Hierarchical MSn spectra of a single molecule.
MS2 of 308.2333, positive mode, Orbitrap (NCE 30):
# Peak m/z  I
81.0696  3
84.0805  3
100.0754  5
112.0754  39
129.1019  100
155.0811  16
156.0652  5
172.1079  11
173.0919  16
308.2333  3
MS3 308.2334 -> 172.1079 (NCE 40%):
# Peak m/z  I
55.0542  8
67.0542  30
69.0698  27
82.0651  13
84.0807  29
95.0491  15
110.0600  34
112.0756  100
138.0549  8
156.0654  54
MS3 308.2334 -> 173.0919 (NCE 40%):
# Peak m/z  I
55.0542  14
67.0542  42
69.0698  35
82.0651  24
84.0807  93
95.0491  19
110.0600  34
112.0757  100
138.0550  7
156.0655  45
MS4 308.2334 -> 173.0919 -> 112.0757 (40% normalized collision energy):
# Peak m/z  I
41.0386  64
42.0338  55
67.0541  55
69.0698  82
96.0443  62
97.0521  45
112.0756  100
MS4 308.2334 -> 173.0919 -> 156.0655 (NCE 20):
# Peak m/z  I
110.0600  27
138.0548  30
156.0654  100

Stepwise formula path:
C17H30N3O2+ -(C10H16)-> C7H14N3O2+
Identify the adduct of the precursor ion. [M+H]+. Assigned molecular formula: C17H29N3O2. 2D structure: C1CCC2CC(NC(=O)N3CC(C)C(C(N)=O)C3)CCC2C1.
